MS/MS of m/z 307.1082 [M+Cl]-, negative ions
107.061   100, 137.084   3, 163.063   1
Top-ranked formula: C13H16N6O. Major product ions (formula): 107.061 C6H7N2-. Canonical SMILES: c1cc(NC(=O)NC2CCc3ncnn3C2)cnc1C. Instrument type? Bruker timsTOF Pro 2. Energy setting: 40 eV. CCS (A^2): 245.9.
